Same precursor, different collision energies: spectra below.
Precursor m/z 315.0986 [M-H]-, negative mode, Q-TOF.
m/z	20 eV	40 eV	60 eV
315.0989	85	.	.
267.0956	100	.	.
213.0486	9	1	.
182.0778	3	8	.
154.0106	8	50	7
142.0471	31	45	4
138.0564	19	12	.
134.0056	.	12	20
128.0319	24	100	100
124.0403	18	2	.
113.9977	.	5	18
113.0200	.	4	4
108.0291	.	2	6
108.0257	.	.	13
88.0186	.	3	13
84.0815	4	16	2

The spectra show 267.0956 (C13H13F2N2O2-) as the strongest signal at low energy, with 128.0319 (C6H4F2N-) taking its place at high energy.
{"fragments": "267.0956 C13H13F2N2O2-, 154.0106 C7H2F2NO-, 142.0471 C7H6F2N-, 138.0564 C7H8NO2-, 128.0319 C6H4F2N-, 124.0403 C6H6NO2-, 108.0257 C6H3FN-, 88.0186 C6H2N-", "formula": "C14H18F2N2O2S", "name": "N'-(3,5-difluorophenyl)-N-methyl-N-[1-(methylsulfanyl)butan-2-yl]ethanediamide", "smiles": "CCC(CSC)N(C)C(=O)C(=O)Nc1cc(F)cc(F)c1"}
